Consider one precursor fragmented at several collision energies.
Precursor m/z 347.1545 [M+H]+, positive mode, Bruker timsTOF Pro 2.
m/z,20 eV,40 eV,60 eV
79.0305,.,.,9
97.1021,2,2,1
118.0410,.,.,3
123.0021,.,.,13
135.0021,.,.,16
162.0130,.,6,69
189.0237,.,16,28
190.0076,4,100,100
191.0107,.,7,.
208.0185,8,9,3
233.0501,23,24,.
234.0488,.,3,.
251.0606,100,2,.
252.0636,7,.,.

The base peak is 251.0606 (C10H11N4O2S+) when the collision energy is low and 190.0076 (C8H4N3OS+) when it is high.
FRAGMENTS	251.0606 C10H11N4O2S+; 233.0501 C10H9N4OS+; 190.0076 C8H4N3OS+; 189.0237 C8H5N4S+; 162.0130 C7H4N3S+; 135.0021 C6H3N2S+; 123.0021 C5H3N2S+
FORMULA	C17H22N4O2S
SMILES	CC1CCCCC1OCCNC(=O)c1csc(-c2cnccn2)n1
NAME	N-{2-[(2-methylcyclohexyl)oxy]ethyl}-2-(pyrazin-2-yl)-1,3-thiazole-4-carboxamide
